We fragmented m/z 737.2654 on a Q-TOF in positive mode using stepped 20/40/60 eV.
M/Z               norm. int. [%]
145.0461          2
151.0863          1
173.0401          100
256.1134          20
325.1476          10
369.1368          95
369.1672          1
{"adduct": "[2M+H]+", "neutral_mass": "368.1285", "formula": "C19H17FN4O3", "fragments": "256.1134 C16H15FNO+; 173.0401 C11H6FO+", "smiles": "O=C(O)c1cn(C2CCCN(C(=O)c3ccc(F)c4ccccc34)C2)nn1"}
